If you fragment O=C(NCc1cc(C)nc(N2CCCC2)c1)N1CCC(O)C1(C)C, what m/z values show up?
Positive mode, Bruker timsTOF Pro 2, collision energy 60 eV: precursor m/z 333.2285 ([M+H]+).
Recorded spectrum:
218.1296 [83] / 216.1135 [77] / 188.0824 [5] / 176.1314 [10] / 176.0827 [100] / 174.1160 [4] / 164.0827 [7] / 148.0975 [3] / 147.0560 [16] / 134.0850 [7] / 119.0609 [10] / 104.0498 [5]
